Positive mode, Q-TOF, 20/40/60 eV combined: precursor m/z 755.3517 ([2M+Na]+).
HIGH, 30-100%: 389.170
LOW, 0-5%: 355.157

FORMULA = C19H22N6O2
